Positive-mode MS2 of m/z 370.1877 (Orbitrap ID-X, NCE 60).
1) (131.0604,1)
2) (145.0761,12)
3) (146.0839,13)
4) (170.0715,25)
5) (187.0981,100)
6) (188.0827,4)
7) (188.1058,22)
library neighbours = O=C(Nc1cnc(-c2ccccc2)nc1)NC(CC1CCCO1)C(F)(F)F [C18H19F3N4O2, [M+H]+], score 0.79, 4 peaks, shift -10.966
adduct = [M+H]+
formula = C19H23N5O3
rdbe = 11
name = trimetrexate
smiles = COc1cc(NCc2ccc3nc(N)nc(N)c3c2C)cc(OC)c1OC
